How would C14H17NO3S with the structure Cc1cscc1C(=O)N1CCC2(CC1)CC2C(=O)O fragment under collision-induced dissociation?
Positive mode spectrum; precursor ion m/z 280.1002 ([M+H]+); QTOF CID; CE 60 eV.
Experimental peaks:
over 30% at m/z 97.0109; 125.0065.
5 to 30% at m/z 77.0392.
up to 5% at m/z 91.0549.
CCS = 163.8
